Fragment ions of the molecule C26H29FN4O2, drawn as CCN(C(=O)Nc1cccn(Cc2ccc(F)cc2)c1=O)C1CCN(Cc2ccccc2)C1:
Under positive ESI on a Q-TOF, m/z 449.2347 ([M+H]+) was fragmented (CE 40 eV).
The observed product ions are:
        mz      int %
    91.054         61
   109.045         78
   160.113         50
   177.139          9
   205.171        100
   245.072          8
